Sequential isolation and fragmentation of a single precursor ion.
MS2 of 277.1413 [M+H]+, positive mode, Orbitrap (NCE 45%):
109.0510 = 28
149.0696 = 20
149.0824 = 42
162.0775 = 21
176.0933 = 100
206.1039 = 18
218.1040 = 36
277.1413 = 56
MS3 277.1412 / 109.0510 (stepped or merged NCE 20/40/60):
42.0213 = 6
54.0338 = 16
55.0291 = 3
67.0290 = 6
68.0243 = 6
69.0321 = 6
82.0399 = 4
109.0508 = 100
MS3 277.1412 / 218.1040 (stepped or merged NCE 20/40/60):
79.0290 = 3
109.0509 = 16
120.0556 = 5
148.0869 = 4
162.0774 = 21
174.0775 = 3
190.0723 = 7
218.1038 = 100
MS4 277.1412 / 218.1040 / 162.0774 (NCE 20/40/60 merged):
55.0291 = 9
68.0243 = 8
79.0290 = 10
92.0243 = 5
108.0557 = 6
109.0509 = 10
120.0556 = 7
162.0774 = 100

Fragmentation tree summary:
C12H17N6O2+, minus C2H5NO gives C10H12N5O+, minus C3H4O gives C7H8N5+
State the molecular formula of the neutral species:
C12H16N6O2
Elucidated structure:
N(C)C(=O)C1CN(c2cc(C)nc3ncnn23)CCO1
